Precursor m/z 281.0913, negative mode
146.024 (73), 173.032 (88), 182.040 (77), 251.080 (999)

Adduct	[M-H]-
Formula	C14H13F3N2O
Fragments	251.080 C13H10F3N2-, 173.032 C7H4F3N2-
Smiles	OCC(Nc1ccc(C(F)(F)F)cn1)c1ccccc1
Instrument	Bruker timsTOF Pro 2
Collision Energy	stepped 20/40/60 eV
Ccs	173.0
